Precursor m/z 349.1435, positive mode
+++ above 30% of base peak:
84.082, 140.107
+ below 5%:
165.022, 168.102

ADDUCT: [M+H]+
FORMULA: C17H21ClN4O2
DIAGNOSTIC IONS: 84.082 = tetrahydropyridinium (piperidine type)
RDBE: 9
GROUPS: amide, pyridine, piperidine, imidazole, aryl chloride
SMILES: CCC(=O)N1CCCCC1C(=O)NCc1cn2cc(Cl)ccc2n1
INSTRUMENT: Bruker timsTOF Pro 2
COLLISION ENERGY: 40 eV
CCS: 179.9
